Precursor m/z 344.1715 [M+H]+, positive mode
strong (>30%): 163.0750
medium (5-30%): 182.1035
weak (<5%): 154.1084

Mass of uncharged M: 343.1644
Formulas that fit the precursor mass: C17H21N5O3 (-0.6 ppm), C9H23ClFN9O2 (-1.5 ppm), C14H30FNO3S2 (-2.6 ppm), C12H24F3N5OS (-3.3 ppm), C14H27F2NO4S (+3.9 ppm); 20 CHNOPSFCl formulas within 5 ppm
Q: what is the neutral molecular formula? C17H21N5O3
Can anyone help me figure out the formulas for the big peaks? 182.1035 C7H12N5O+; 163.0750 C10H11O2+
Predicted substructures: lactam, methoxy, tertiary amine, benzene ring, piperazine
In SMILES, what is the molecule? COc1ccc2c(c1)C(n1cc(CN3CCNC(=O)C3)nn1)CCO2
MS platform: Orbitrap ID-X
Collision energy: 15% (normalized)
